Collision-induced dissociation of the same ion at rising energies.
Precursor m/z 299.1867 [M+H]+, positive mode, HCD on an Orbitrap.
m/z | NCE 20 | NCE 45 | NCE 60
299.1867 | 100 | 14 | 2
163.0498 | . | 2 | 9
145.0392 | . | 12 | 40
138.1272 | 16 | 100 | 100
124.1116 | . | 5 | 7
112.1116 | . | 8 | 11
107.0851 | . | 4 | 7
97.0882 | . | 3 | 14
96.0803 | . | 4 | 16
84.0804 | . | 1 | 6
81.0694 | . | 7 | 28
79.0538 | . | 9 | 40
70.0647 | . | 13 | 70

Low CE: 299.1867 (C17H23N4O+) most intense. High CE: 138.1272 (C9H16N+) most intense.
Fragment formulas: 145.0392 C8H5N2O+, 138.1272 C9H16N+, 112.1116 C7H14N+, 97.0882 C6H11N+, 96.0803 C6H10N+, 81.0694 C6H9+, 79.0538 C6H7+, 70.0647 C4H8N+. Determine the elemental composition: C17H22N4O. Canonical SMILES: CN1C2CCCC1CC(NC(=O)c1n[nH]c3ccccc13)C2.
